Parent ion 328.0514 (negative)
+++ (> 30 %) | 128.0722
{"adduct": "[M-H]-", "neutral_mass": "329.0585", "candidate_formulas": "C15H17Cl2NO3 (+0.4 ppm), C11H17F2NO4S2 (+6.0 ppm), C13H14Cl2FN5 (-7.1 ppm), C9H14F6NO3P (-8.7 ppm); 84 CHNOPSFCl formulas within 10 ppm", "formula": "C15H17Cl2NO3", "groups": "carboxylic acid, amide, benzene ring, piperidine, aryl chloride", "name": "1-[3-(2,4-dichlorophenyl)propanoyl]piperidine-4-carboxylic acid", "smiles": "O=C(O)C1CCN(C(=O)CCc2ccc(Cl)cc2Cl)CC1", "instrument": "Bruker timsTOF Pro 2", "collision_energy": "40 eV", "ccs": "180.0"}
